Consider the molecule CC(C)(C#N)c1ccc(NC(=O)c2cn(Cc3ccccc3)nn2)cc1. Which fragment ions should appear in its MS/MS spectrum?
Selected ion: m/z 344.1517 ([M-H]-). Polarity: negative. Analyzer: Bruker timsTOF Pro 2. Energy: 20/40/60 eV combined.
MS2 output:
Ion m/z = 102.035; 128.051; 130.066; 156.045; 156.082; 158.070; 159.093; 183.092; 184.077; 197.072; 224.083; 225.090; 226.099; 289.137; 316.146; 344.149
RelativeIntensity = 2; 100; 14; 76; 11; 3; 36; 13; 30; 80; 85; 77; 3; 15; 19; 6
CCS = 202.0
